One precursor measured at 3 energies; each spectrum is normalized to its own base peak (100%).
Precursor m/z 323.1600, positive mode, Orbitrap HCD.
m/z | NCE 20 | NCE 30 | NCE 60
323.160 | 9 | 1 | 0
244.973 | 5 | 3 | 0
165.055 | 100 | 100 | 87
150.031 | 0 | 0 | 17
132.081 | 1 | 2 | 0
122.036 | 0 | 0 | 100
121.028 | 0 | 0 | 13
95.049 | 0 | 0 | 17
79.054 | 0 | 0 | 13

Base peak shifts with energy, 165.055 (C9H9O3+) first, then 122.036 (C7H6O2+) at the top of the ramp.
{"adduct": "[M+H]+", "fragments": "165.055 C9H9O3+, 150.031 C8H6O3+, 122.036 C7H6O2+, 121.028 C7H5O2+, 95.049 C6H7O+, 79.054 C6H7+", "formula": "C16H22N2O5", "smiles": "O=C(O)C(C)N1CCN(C(=O)c2cccc(OC)c2OC)CC1"}
